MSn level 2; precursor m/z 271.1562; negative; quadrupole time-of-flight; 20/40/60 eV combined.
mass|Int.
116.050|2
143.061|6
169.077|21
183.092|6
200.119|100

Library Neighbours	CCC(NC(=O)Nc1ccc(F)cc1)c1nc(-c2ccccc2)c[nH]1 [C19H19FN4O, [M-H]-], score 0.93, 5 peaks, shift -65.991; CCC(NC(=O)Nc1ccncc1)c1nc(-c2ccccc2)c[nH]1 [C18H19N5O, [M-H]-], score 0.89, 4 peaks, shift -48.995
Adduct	[M-H]-
Candidate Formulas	C15H20N4O (-0.9 ppm), C14H25ClN2O (-7.6 ppm), C9H22F2N4O3 (-9.3 ppm), C7H21FN6O4 (+9.7 ppm); 12 CHNOPSFCl formulas within 10 ppm
Formula	C15H20N4O
Precursor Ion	C15H19N4O-
Smiles	CCNC(=O)NC(CC)c1nc(-c2ccccc2)c[nH]1
